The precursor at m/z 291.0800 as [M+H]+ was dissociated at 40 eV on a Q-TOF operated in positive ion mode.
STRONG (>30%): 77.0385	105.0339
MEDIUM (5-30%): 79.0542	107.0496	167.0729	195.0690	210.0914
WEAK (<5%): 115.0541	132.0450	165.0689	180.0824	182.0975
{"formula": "C14H14N2O3S", "precursor_ion": "C14H15N2O3S+", "rdbe": "9", "smiles": "Cc1ccc(NC(=O)c2ccccc2)cc1S(N)(=O)=O"}
